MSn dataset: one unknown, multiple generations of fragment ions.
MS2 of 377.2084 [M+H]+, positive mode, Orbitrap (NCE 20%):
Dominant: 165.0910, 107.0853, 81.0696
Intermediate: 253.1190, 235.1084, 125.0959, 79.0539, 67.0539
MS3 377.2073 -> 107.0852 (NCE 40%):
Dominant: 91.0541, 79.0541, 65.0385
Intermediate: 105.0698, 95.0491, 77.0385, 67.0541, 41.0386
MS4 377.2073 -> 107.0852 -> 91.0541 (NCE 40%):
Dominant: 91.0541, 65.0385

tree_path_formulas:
C20H29N2O5+ -(C12H18N2O5)-> C8H11+ -(CH4)-> C7H7+
formula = C20H28N2O5
smiles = c1cc(OC)c(OC)cc1CCNC(=O)C(=O)NC1CC2(COC(C)C2)C1
